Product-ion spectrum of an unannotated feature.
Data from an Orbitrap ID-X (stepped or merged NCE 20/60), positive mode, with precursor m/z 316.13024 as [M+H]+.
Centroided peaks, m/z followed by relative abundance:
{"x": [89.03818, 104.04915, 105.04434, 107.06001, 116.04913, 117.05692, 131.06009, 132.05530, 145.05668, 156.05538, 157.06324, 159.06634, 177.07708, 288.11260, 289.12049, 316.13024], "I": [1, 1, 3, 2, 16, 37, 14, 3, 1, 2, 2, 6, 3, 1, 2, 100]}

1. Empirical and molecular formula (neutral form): C17H13N7
2. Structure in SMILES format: Cn1nccc1-c1ccnc2nc(-c3c[nH]c4ccccc34)nn12
